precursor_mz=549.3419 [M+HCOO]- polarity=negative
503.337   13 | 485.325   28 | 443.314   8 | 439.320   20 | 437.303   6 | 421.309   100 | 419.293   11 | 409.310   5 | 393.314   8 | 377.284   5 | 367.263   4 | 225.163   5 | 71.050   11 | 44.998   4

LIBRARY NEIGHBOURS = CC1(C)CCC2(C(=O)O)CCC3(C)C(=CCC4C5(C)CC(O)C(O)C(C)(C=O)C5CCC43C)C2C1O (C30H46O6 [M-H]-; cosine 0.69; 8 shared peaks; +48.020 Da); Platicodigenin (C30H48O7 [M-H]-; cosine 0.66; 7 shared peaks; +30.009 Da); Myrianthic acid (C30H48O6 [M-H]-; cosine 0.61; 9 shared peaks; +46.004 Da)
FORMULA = C30H48O6
FRAGMENTS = 485.325 C30H45O5-; 439.320 C29H43O3-; 421.309 C29H41O2-
RDBE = 7
CLASS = Triterpenoids
SMILES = C1(C)(C)C(O)C(O)C(O)C2(C)C1CCC1(C)C2CC=C2C3C(C(=O)O)(CCC(C)C3(C)O)CCC21C
MAIN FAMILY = Rosaceae
INSTRUMENT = Orbitrap ID-X
COLLISION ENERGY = NCE 60
